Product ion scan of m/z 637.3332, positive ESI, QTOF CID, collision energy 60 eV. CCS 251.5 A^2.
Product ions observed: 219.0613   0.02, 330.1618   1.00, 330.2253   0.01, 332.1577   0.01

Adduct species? [2M+Na]+
What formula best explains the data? C16H25N3OS
